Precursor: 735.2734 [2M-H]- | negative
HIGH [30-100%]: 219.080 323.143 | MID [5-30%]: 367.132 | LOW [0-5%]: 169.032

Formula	C17H24N2O5S
Fragments	323.143 C16H23N2O3S-; 219.080 C8H15N2O3S-
Smiles	Cc1cc(S(=O)(=O)N2CCC3OCCN(C)C3C2)cc(C(=O)O)c1C
Instrument	Bruker timsTOF Pro 2
Collision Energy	60 eV
Ccs	255.5
